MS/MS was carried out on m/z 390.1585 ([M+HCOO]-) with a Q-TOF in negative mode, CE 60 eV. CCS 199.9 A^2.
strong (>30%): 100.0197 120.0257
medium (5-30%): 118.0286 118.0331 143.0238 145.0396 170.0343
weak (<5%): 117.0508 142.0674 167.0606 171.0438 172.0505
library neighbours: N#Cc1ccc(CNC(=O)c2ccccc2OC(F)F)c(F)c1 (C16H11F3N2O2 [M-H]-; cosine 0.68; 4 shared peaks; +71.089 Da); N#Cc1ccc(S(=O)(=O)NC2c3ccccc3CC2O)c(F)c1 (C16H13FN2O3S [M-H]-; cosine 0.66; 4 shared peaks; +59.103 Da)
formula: C17H20FN5O2
smiles: CC(C)c1noc(CCCNC(=O)NCc2ccc(C#N)cc2F)n1
